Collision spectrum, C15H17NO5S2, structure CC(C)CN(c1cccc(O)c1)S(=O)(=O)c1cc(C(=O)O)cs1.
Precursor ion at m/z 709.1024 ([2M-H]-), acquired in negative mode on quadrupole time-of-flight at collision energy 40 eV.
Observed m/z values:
major (> 30 %): 310.058 [C14H16NO3S2-] / 354.048 [C15H16NO5S2-]
moderate (5–30 %): 228.070 [C10H14NO3S-] / 246.097 / 164.109 [C10H14NO-] / 146.958 [C4H3O2S2-]
CCS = 247.1
